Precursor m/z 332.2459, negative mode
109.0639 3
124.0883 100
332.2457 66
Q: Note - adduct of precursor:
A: [M-H]-
Q: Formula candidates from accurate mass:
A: C18H31N5O (+0.9 ppm), C18H39NS2 (+2.4 ppm), C15H32FN5O2 (-2.5 ppm), C17H36ClN3O (-4.5 ppm), C17H35NO5 (+5.0 ppm); 8 CHNOPSFCl formulas within 10 ppm
Q: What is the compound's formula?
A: C18H31N5O
Q: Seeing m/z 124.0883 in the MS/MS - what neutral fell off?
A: C12H20N2O
Q: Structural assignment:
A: CCc1cc(NC(=O)NC2CCN(CC3CCCC3)CC2)n(C)n1
Q: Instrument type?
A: Bruker timsTOF Pro 2
Q: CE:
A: 20 eV
Q: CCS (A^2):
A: 202.8
